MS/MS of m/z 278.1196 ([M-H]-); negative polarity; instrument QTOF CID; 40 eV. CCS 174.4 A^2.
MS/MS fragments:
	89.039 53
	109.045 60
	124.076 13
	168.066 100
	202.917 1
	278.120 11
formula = C15H18FNO3
smiles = Cc1ccc(F)c(C(=O)NC2CCC(C(=O)O)CC2)c1
name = 4-(2-fluoro-5-methylbenzamido)cyclohexane-1-carboxylic acid
